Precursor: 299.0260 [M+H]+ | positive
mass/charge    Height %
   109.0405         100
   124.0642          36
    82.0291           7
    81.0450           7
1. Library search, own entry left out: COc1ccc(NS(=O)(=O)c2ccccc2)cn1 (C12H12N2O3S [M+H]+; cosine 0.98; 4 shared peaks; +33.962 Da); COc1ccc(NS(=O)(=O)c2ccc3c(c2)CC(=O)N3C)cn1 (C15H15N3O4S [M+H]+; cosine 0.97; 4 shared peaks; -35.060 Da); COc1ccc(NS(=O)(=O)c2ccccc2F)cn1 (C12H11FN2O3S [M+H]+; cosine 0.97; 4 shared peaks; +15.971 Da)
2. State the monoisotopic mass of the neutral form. 298.0179
3. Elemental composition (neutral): C12H11ClN2O3S
4. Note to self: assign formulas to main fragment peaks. 124.0642 C6H8N2O+, 109.0405 C5H5N2O+, 81.0450 C4H5N2+
5. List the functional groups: methoxy; sulfonamide; benzene ring; pyridine; aryl chloride
6. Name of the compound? 4-chloro-N-(6-methoxypyridin-3-yl)benzene-1-sulfonamide
7. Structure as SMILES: COc1ccc(NS(=O)(=O)c2ccc(Cl)cc2)cn1
8. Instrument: Bruker timsTOF Pro 2
9. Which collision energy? 40 eV
10. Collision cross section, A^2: 166.4
